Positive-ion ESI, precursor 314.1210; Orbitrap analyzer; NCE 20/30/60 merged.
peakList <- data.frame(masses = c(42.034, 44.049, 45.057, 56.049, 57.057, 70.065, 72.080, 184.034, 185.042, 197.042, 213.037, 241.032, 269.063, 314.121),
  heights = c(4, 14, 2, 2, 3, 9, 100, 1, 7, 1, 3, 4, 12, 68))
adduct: [M+H]+
formula: C18H19NO2S
smiles: CN(C)CCOc1ccc2c(c1)Sc1ccccc1CC2=O
